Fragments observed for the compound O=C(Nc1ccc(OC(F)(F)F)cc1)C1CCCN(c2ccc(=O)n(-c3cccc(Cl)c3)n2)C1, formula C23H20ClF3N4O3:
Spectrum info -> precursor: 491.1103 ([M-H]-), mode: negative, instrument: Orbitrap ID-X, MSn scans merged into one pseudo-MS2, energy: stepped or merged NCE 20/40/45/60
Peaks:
MAJOR, 30-100%:
84.991 126.012 246.044
MODERATE, 5-30%:
93.046 110.041 119.025 176.033 491.110
MINOR, 0-5%:
67.030 91.030 204.034 244.028
